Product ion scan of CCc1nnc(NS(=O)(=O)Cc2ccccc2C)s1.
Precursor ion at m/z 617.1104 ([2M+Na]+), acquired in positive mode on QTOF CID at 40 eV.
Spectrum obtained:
320.0500:999[C12H15N3NaO2S2+] 197.9769:140[C4H5N3NaOS2+] 105.0706:22[C8H9+]
